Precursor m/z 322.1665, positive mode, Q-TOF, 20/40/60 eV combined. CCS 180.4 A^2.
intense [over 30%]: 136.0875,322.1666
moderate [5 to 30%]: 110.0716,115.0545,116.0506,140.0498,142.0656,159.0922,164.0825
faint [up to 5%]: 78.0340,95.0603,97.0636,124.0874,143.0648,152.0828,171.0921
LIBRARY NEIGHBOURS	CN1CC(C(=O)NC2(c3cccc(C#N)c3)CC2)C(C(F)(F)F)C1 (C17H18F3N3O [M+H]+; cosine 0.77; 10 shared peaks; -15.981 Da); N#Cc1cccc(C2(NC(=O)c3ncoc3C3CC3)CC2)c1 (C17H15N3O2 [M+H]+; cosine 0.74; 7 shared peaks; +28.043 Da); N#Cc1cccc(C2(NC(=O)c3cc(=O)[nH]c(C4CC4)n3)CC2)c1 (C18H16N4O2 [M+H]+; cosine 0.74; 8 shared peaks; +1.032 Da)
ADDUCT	[M+H]+
CANDIDATE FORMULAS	C18H19N5O (+0.8 ppm), C12H24ClF4N3 (-0.8 ppm), C7H22ClF2N9O (-3.6 ppm); 27 CHNOPSFCl formulas within 10 ppm
FORMULA	C18H19N5O
PRECURSOR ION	C18H20N5O+
FRAGMENTS	164.0825 C8H10N3O+, 136.0875 C7H10N3+, 115.0545 C9H7+
RDBE	12
SMILES	Cc1nnc2n1CC(C(=O)NC1(c3ccc(C#N)cc3)CC1)CC2
NAME	N-[1-(4-cyanophenyl)cyclopropyl]-3-methyl-5H,6H,7H,8H-[1,2,4]triazolo[4,3-a]pyridine-6-carboxamide
